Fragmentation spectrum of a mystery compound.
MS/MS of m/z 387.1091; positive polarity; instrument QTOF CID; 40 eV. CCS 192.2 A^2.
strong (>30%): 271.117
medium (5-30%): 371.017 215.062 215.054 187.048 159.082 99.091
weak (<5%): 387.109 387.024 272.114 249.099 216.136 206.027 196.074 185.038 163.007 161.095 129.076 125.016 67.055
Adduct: [M+Na]+
Formula: C16H20N4O4S
Smiles: Cc1nc(SC2CCOC2=O)c2c(=O)n(C)c(=O)n(CC(C)C)c2n1
